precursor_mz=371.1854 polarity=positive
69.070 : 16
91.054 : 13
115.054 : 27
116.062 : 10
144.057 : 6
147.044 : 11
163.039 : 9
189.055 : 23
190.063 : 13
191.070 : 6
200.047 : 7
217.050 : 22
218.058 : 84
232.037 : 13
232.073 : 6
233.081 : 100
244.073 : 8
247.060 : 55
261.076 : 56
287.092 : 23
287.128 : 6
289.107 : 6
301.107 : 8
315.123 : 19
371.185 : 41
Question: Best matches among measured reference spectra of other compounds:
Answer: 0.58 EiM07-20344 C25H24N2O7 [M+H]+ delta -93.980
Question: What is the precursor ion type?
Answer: [M+H]+
Question: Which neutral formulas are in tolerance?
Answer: C22H26O5 (+0.3 ppm), C15H23F5N4O (-2.9 ppm), C15H24ClFN8 (-4.1 ppm), C15H23FN6O4 (+4.4 ppm); 31 CHNOPSFCl formulas within 5 ppm
Question: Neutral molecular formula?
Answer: C22H26O5
Question: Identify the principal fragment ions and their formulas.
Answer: 287.092 C16H15O5+, 261.076 C14H13O5+, 247.060 C13H11O5+, 233.081 C13H13O4+, 218.058 C12H10O4+, 217.050 C12H9O4+, 189.055 C11H9O3+, 115.054 C9H7+
Question: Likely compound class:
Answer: Organoheterocyclic compounds / Naphthofurans
Question: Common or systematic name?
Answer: Furaquinocin C
Question: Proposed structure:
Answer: COC1=C(C)C(=O)c2c(cc(O)c3c2OC(C)C3(C)CCC=C(C)C)C1=O
Question: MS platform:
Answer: Orbitrap ID-X, MSn scans merged into one pseudo-MS2
Question: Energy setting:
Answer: merged NCE 20/30/40/60
